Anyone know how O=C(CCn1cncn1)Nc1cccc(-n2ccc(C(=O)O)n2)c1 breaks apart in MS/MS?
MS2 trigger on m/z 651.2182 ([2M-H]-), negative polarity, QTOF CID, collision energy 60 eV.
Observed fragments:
+++ (30-100%):
212.083 / 281.115
++ (5-30%):
68.024 / 170.072 / 184.052 / 158.072 / 194.073
+ (0-5%):
325.105
